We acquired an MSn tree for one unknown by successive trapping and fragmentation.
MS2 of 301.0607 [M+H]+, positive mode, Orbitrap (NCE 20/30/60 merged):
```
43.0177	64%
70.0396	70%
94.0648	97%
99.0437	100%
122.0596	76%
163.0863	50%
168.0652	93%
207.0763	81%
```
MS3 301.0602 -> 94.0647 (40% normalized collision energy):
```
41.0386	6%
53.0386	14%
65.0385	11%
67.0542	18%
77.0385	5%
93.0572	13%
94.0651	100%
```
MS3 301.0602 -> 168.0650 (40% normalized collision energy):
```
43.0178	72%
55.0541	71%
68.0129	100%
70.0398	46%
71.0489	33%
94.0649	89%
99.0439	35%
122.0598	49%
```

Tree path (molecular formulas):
C10H13N4O5S+ -(C2H3N3O2S)-> C8H10NO3+
Formula: C10H12N4O5S
Smiles: c1cnnn1CC1(C)C(C(=O)O)N2C(=O)CC2S1(=O)=O
Name: Tazobactam
